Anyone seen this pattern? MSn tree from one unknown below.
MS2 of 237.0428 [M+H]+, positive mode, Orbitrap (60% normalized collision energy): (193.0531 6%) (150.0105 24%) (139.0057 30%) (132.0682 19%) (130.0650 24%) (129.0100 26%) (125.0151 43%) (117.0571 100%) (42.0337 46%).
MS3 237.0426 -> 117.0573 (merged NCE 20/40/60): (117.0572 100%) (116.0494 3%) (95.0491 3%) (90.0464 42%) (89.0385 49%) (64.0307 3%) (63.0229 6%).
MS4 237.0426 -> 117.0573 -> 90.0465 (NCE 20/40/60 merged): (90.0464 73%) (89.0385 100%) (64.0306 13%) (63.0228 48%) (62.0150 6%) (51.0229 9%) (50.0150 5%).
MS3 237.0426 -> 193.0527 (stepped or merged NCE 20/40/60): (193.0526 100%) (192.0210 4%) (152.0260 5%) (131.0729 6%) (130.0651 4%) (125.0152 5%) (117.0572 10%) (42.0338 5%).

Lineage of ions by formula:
C11H10ClN2O2+ -(CO2)-> C10H10ClN2+
Q: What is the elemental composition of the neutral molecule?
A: C11H9ClN2O2
Q: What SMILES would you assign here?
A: Cc1nn(-c2ccc(Cl)cc2)cc1C(=O)O
